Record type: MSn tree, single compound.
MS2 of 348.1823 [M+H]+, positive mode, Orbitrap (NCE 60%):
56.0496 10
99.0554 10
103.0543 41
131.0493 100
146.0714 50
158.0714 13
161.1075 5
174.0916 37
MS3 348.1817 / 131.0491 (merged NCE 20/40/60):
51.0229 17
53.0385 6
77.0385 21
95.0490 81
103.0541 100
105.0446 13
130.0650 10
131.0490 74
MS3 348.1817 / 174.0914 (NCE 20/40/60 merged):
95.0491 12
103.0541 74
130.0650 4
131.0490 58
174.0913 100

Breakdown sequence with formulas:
C20H22N5O+, minus C11H15N5 gives C9H7O+
C20H22N5O+, minus C9H10N4 gives C11H12NO+
Formula: C20H21N5O
Smiles: N1CCN(Cc2ncnn2-c2ccccc2)C(c2ccccc2)CC1=O
